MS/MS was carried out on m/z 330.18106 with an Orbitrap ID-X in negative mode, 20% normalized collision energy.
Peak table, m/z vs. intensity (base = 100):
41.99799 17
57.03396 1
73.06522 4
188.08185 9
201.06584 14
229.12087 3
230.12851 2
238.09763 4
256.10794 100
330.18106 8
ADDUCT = [M-H]-
FRAGMENTS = 256.10794 C14H14N3O2-, 238.09763 C14H12N3O-, 201.06584 C11H9N2O2-, 188.08185 C10H10N3O-, 41.99799 CNO-
FORMULA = C18H25N3O3
GROUPS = amide; aniline nitrogen; carbamate; benzene ring
SMILES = c1(NC(=O)C2CC2)ccccc1NC1CN(C(=O)OC(C)(C)C)C1
